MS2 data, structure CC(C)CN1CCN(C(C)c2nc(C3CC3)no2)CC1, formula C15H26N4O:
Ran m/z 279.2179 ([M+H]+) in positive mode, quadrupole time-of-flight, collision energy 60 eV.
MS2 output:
intense (>30%) | 84.0809 [C5H10N+], 97.0761 [C5H9N2+], 111.0919 [C6H11N2+], 112.1121 [C7H14N+]
moderate (5-30%) | 68.0491 [C4H6N+], 70.0653 [C4H8N+], 72.0807 [C4H10N+], 82.0657 [C5H8N+], 83.0603 [C4H7N2+], 98.0960 [C6H12N+], 112.0989 [C6H12N2+], 125.1078 [C7H13N2+]
CCS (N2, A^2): 172.2
